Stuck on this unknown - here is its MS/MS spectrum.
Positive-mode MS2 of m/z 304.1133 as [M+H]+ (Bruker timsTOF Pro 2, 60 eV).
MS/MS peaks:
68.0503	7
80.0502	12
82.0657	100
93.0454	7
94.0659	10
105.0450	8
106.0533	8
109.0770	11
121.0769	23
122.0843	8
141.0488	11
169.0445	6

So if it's [M+H]+, the molecule itself is 304.1133 - 1.0073 = 303.1060 Da.
Formula: C12H18FN3O3S, +2.4 ppm, RDBE 5 (one of 44 candidates at 10 ppm).
Diagnostic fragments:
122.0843 C7H10N2+, loss of C5H9FNO3S
105.0450 C6H5N2+, loss of C6H14FNO3S
82.0657 C5H8N+, loss of C7H11FN2O3S
68.0503 C4H6N+, loss of C8H13FN2O3S
Substructures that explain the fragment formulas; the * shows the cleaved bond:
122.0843 *c1cn2c(n1)CCCC2
We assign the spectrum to (3-fluoro-1-{5H,6H,7H,8H-imidazo[1,2-a]pyridine-2-sulfonyl}pyrrolidin-3-yl)methanol, formula C12H18FN3O3S, SMILES O=S(=O)(c1cn2c(n1)CCCC2)N1CCC(F)(CO)C1.
